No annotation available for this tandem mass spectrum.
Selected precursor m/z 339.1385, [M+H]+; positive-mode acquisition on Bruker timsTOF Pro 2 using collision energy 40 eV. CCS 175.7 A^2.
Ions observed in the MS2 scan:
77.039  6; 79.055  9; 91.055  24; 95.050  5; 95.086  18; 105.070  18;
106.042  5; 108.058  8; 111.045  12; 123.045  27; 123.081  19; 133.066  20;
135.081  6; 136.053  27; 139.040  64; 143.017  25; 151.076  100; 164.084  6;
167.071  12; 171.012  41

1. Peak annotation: 164.084 C10H12O2+, 151.076 C9H11O2+, 133.066 C9H9O+, 123.081 C8H11O+, 105.070 C8H9+
2. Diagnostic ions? 77.039 = phenyl
3. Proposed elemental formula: C16H22N2O4S
4. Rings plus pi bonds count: 7
5. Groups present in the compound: benzene ring, pyrazole
6. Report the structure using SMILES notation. CCOc1cc(S(=O)(=O)n2nc(C)cc2C)c(OCC)cc1C
7. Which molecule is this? 1-(2,5-diethoxy-4-methylbenzenesulfonyl)-3,5-dimethyl-1H-pyrazole
